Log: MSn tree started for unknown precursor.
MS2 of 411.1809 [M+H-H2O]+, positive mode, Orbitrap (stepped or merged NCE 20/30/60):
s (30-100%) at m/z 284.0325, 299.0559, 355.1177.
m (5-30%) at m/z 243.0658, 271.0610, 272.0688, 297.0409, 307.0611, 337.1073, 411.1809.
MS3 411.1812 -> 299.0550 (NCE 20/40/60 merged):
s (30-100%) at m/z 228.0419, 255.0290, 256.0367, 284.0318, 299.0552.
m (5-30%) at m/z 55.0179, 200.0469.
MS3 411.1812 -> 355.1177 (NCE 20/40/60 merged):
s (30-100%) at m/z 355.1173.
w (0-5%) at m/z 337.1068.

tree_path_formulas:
C24H27O6+ -(C8H16)-> C16H11O6+
C24H27O6+ -(C4H8)-> C20H19O6+
formula: C24H28O7
class: 1-benzopyrans
np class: Shikimates and Phenylpropanoids > Xanthones
smiles: COc1c(O)cc2oc3cc(O)c(CC=C(C)C)c(O)c3c(=O)c2c1CCC(C)(C)O
name: Garcinone d
reported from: Garcinia mangostana, Garcinia morella, Garcinia dulcis, Cratoxylum cochinchinense
